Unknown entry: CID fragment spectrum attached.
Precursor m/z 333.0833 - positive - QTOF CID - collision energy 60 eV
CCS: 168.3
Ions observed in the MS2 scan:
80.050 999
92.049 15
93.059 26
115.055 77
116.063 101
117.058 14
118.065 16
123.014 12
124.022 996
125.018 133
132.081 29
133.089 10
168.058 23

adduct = [M+H]+
formula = C17H17ClN2OS
smiles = O=C(CSCc1ccncc1)NC1CC1c1ccccc1Cl
